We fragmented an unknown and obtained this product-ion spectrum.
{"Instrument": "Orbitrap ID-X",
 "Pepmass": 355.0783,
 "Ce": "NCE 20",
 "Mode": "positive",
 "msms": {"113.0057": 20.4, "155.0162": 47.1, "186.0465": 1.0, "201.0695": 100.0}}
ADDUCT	[M+H]+
FORMULA	C15H18N2O4S2
SMILES	CN(C)c1cccc(S(=O)(=O)NC(CC(=O)O)c2cccs2)c1
